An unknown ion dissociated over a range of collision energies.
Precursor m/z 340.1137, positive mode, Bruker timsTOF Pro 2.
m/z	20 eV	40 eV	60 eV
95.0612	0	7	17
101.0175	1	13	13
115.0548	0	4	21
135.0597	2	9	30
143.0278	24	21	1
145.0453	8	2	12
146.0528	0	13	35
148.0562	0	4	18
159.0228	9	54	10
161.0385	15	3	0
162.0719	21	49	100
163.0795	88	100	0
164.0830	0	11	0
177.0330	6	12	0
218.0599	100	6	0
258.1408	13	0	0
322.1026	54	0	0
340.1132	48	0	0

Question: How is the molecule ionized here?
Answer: [M+H]+
Question: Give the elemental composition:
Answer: C15H18FN3O3S
Question: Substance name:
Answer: 1-[(1,2-dimethyl-1H-imidazol-4-yl)sulfonyl]-5-(4-fluorophenyl)pyrrolidin-3-ol
Question: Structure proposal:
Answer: Cc1nc(S(=O)(=O)N2CC(O)CC2c2ccc(F)cc2)cn1C
